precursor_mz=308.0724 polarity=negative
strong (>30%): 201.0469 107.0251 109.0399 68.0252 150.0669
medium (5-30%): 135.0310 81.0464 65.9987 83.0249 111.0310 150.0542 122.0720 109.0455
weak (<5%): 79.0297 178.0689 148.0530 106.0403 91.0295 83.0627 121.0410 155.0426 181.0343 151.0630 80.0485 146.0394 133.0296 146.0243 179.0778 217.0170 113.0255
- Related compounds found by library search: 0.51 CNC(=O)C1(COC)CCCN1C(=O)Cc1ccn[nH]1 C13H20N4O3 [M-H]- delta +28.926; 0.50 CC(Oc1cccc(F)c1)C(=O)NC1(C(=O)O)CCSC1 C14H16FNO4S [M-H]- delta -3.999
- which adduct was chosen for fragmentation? [M-H]-
- Molecular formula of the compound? C13H13ClFN5O
- Assign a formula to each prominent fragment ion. 150.0669 C7H8N3O-; 135.0310 C5H3N4O-; 109.0399 C5H5N2O-; 81.0464 C4H5N2-; 68.0252 C2H2N3-
- Assigned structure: O=C(NC1CNCC1n1ccnn1)c1ccc(F)cc1Cl
- What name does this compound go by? 2-chloro-4-fluoro-N-[(3R,4S)-4-(1H-1,2,3-triazol-1-yl)pyrrolidin-3-yl]benzamide
- MS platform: Bruker timsTOF Pro 2
- CE: 40 eV
- CCS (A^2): 165.4
